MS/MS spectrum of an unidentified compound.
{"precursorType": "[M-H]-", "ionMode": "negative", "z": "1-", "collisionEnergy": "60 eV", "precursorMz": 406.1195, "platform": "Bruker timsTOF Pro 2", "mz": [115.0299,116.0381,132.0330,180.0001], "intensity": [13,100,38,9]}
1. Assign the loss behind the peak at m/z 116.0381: C10H16N3O5S
2. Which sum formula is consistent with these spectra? C17H21N5O5S
3. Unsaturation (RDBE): 10
4. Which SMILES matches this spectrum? O=C(C(=O)N1CCN(S(=O)(=O)c2c[nH]c3ncccc23)CC1)N1CCOCC1
